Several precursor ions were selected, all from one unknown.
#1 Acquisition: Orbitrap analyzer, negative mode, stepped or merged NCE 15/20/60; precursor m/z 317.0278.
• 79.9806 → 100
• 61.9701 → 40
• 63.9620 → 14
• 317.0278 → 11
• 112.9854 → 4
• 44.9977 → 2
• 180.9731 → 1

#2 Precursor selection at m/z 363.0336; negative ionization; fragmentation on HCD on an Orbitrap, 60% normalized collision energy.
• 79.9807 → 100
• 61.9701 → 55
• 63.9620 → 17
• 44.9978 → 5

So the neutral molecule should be 318.0351 from 317.0278 as [M-H]-; 318.0354 from 363.0336 as [M+HCOO]-.
formula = C11H12ClFN4O2S
fragments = from the [M-H]- precursor, 79.9806 H2NO2S-, 63.9620 O2S-, 61.9701 NOS-
smiles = NS(=O)(=O)CCc1cn(Cc2ccc(F)c(Cl)c2)nn1
